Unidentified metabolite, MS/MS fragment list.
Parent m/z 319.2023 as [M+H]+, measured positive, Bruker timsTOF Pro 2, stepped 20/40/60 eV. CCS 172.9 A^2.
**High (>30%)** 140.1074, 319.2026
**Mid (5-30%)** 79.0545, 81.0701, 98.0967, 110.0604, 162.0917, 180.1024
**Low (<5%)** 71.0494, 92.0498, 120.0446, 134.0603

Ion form [M+H]+; neutral M computed as 319.2023 - 1.0073 = 318.1950.
Searched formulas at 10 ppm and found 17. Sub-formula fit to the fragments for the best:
C11H26N8OS 0.0 ppm, 74%
C18H26N2O3 +2.1 ppm, 100%
C12H27N6O2P +5.4 ppm, 89%
C11H23FN8O2 +7.0 ppm, 89%
Best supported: C18H26N2O3, mass error +2.1 ppm, RDBE 7.
Formulas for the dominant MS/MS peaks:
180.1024 C10H14NO2+, loss of C8H13NO
162.0917 C10H12NO+, loss of C8H15NO2
140.1074 C8H14NO+, loss of C10H13NO2
110.0604 C6H8NO+, loss of C12H19NO2
98.0967 C6H12N+, loss of C12H15NO3
81.0701 C6H9+, loss of C12H18N2O3
79.0545 C6H7+, loss of C12H20N2O3
Annotated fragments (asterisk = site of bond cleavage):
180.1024 *Nc1ccccc1OC1CCOC1
140.1074 *C1CCC(NC(C)=O)CC1
81.0701 *C1CCC(*)CC1
Hit: N-(4-{[2-(oxolan-3-yloxy)phenyl]amino}cyclohexyl)acetamide, C18H26N2O3, CC(=O)NC1CCC(Nc2ccccc2OC2CCOC2)CC1
